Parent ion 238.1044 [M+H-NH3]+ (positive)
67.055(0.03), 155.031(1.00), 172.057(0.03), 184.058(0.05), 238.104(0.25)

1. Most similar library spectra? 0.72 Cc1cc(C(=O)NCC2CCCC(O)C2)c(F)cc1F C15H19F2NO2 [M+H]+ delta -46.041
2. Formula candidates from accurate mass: C15H20ClF (-0.3 ppm), C13H16F2N2O (+2.4 ppm), C10H23ClN2OS (+6.7 ppm); 15 CHNOPSFCl formulas within 10 ppm
3. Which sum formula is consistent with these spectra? C13H16F2N2O
4. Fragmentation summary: 184.058 C9H8F2NO+, 155.031 C8H5F2O+, 67.055 C5H7+
5. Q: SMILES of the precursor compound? c1(C)cc(F)c(C(=O)NCC2CC(N)C2)cc1F
6. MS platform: Bruker timsTOF Pro 2
7. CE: 20 eV
8. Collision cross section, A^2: 147.7
